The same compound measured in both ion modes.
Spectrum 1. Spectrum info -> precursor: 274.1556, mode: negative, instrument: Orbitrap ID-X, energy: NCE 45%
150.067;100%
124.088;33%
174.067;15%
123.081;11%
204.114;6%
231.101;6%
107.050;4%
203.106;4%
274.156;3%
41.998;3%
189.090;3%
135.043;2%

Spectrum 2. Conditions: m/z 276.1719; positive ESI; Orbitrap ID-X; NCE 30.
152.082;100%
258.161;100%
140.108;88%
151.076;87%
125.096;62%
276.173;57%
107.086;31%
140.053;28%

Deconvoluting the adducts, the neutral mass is 275.1629 from 274.1556 as [M-H]-, 275.1646 from 276.1719 as [M+H]+.
Formula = C15H21N3O2
Fragments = from the [M-H]- precursor, 204.114 C11H14N3O-; 174.067 C9H8N3O-; 150.067 C7H8N3O-; 124.088 C6H10N3-; 123.081 C8H11O-
Name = N-(3-ethyl-4-methyl-1H-pyrazol-5-yl)-2-methyl-5-(propan-2-yl)furan-3-carboxamide
Smiles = CCc1[nH]nc(NC(=O)c2cc(C(C)C)oc2C)c1C
